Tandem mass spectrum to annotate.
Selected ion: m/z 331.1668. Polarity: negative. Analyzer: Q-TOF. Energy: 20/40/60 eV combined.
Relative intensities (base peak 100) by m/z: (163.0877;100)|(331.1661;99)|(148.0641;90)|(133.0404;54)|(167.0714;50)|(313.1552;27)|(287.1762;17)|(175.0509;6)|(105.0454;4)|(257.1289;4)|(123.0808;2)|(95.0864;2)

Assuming [M-H]-, what neutral mass results? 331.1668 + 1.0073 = 332.1741 Da.
Got 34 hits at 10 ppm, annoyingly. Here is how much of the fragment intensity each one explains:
C11H24N8O2S -0.7 ppm, 96%
C18H24N2O4 +1.4 ppm, 99%
C11H21FN8O3 +6.1 ppm, 86%
Best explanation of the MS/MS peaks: C18H24N2O4 (+1.4 ppm, RDBE 8).
Given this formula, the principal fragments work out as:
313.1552 C18H21N2O3-, loss of water (H2O)
287.1762 C17H23N2O2-, loss of carbon dioxide (CO2)
257.1289 C15H17N2O2-, loss of C3H6O2
175.0509 C9H7N2O2-, loss of C9H16O2
167.0714 C9H11O3-, loss of C9H12N2O
163.0877 C9H11N2O-, loss of C9H12O3
148.0641 C8H8N2O-, loss of C10H15O3
So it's N(C(=O)CC1(C(=O)O)CCCCC1)c1ccc(N(C)C(C)=O)cc1, which fits C18H24N2O4.
